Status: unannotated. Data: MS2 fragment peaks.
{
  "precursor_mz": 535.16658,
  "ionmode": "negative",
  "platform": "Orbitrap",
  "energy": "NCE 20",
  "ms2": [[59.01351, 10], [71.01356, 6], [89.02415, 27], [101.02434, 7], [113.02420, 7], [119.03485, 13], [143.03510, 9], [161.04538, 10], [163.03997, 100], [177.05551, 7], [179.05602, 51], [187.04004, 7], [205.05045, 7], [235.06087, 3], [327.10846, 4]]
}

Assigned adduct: [M+HCOO]-. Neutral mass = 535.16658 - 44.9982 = 490.1684 Da.
5 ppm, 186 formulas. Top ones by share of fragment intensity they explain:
C15H23FN10O8 -0.1 ppm, 100%
C19H26N10O2S2 +0.4 ppm, 100%
C21H30O13 -0.5 ppm, 100%
C26H23F5N2O2 +0.8 ppm, 100%
C21H21F3N8O3 -1.0 ppm, 100%
Coverage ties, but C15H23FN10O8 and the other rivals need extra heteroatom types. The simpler C21H30O13 is right (-0.5 ppm; RDBE 7).
Interpretation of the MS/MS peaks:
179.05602 C6H11O6-, loss of C16H20O9
163.03997 C9H7O3-, loss of C13H24O12
119.03485 C4H7O4-, loss of C18H24O11
89.02415 C3H5O3-, loss of C19H26O12
59.01351 C2H3O2-, loss of C20H28O13; acetate or sugar cross-ring ion
Possible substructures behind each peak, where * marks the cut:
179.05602 *OC1OC(CO)C(O)C(O)C1O
119.03485 *OC(CO)C(O)C(*)O
Biosynthetic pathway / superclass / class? Terpenoids > Monoterpenoids > Iridoids monoterpenoids
What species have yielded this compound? Teucrium polium, Teucrium hircanicum, Teucrium yemense
The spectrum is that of Teucardoside, C21H30O13, SMILES C1(O)C(CO)OC(OC2OC=CC3(OC4OC(C)C(O)C(O)C4O)C(=O)C=C(C)C23)C(O)C1O.
